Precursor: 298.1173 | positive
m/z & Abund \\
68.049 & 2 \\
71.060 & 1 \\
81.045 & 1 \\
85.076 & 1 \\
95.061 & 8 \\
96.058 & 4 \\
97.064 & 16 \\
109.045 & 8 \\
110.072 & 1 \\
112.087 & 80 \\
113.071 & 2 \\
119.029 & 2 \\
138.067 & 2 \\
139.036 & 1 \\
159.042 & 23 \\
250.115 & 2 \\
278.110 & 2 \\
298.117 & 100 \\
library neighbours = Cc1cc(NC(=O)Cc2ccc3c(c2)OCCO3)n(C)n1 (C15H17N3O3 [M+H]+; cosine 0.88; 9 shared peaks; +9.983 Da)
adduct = [M+H]+
candidate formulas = C13H19ClF3NO (-2.4 ppm), C14H14F3N3O (+3.8 ppm), C11H18F3N3OS (-7.6 ppm), C10H21FN3O2PS (+8.1 ppm), C13H16FN3O4 (-8.3 ppm); 33 CHNOPSFCl formulas within 10 ppm
formula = C14H14F3N3O
fragments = 159.042 C8H6F3+; 112.087 C5H10N3+; 109.045 C7H6F+; 95.061 C5H7N2+
groups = amide; benzene ring; pyrazole; trifluoromethyl
smiles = Cc1cc(NC(=O)Cc2cccc(C(F)(F)F)c2)n(C)n1
instrument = Bruker timsTOF Pro 2
collision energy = 20/40/60 eV combined
ccs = 166.7
